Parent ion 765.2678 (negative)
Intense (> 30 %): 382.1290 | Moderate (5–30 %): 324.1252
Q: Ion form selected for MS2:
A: [2M-H]-
Q: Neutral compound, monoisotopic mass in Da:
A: 383.1369
Q: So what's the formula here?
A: C21H21NO6
Q: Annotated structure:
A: O=C(O)COc1cccc(C(=O)N2CCCC2c2cccc3c2OCCO3)c1
Q: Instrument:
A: Bruker timsTOF Pro 2
Q: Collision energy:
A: 40 eV
Q: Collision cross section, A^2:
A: 272.4
